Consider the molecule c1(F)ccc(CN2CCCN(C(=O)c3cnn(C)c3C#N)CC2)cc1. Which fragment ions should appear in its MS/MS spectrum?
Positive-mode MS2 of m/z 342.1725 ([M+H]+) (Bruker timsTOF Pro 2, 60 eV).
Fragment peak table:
83.029=15 109.045=100 [C7H6F+] 134.035=5 [C6H4N3O+]
